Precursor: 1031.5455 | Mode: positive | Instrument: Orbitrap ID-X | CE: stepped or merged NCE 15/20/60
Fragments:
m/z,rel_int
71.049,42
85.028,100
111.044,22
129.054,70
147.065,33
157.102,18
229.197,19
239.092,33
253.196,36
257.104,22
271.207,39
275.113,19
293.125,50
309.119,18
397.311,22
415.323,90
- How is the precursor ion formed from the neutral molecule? [M+H]+
- Which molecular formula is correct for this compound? C51H82O21
- Predicted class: Steroids and steroid derivatives / Steroidal glycosides
- SMILES: CC1=C(CCC(C)COC2OC(CO)C(O)C(O)C2O)OC2CC3C4CC=C5CC(OC6OC(CO)C(OC7OC(C)C(O)C(O)C7O)C(O)C6OC6OC(C)C(O)C(O)C6O)CCC5(C)C4CCC3(C)C12
- Identity: Pseudoprotodioscin
- What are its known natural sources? Smilax china, Dioscorea panthaica, Smilax stans and 8 more
